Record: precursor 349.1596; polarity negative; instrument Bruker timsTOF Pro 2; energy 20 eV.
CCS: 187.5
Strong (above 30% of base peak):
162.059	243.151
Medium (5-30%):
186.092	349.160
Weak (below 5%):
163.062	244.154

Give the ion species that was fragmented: [M-H]-. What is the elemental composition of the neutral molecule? C18H26N2O3S. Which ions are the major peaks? 243.151 C15H19N2O-; 186.092 C12H12NO-; 162.059 C6H12NO2S-. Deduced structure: CC(NC(=O)N1CC(C)S(=O)(=O)C(C)C1)c1cccc(C2CC2)c1.
